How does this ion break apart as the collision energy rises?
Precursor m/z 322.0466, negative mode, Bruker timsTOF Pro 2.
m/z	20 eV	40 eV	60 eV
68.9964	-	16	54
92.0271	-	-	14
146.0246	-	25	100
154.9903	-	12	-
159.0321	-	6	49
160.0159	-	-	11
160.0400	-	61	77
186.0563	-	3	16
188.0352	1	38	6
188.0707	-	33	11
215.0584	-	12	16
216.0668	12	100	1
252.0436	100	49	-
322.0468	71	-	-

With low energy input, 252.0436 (C12H11ClNO3-) is the prominent product ion; with high energy input, 146.0246 (C8H4NO2-) is.
Determine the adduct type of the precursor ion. [M-H]-. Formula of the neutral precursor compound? C13H13ClF3NO3. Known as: 1-(2-chloro-5-hydroxybenzoyl)-3-(trifluoromethyl)piperidin-3-ol. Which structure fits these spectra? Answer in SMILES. O=C(c1cc(O)ccc1Cl)N1CCCC(O)(C(F)(F)F)C1.
